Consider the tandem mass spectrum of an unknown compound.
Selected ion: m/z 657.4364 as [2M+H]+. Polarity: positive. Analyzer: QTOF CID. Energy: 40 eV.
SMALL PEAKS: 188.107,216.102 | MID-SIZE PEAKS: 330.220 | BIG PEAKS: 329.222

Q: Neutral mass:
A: 328.2151
Q: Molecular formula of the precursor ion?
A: C40H57N4O4+
Q: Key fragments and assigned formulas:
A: 329.222 C20H29N2O2+; 216.102 C13H14NO2+
Q: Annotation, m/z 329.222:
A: C20H29N2O2+
Q: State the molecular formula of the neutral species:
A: C20H28N2O2
Q: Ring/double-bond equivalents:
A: 8
Q: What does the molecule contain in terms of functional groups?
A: amide; benzene ring; piperidine; pyrrolidine
Q: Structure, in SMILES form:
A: CCC1CC(C)CN1C(=O)C1CCN(C(=O)c2ccccc2)CC1
